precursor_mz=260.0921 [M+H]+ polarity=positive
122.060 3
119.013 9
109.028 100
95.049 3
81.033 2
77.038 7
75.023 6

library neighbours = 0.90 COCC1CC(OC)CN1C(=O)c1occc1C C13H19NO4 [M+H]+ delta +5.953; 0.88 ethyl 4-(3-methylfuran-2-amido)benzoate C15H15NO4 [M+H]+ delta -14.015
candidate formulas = C14H13NO4 (+1.4 ppm), C8H14N5O3P (+5.4 ppm), C9H13F4NO3 (+6.4 ppm), C8H15F2NO6 (-7.4 ppm), C6H18ClN5O2S (-8.3 ppm); 22 CHNOPSFCl formulas within 10 ppm
formula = C14H13NO4
precursor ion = C14H14NO4+
fragments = 119.013 C7H3O2+, 109.028 C6H5O2+, 77.038 C6H5+, 75.023 C6H3+
smiles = c1cc(NC(=O)c2ccc(C)o2)ccc1C(=O)OC
instrument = Bruker timsTOF Pro 2
collision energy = 60 eV
ccs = 161.4
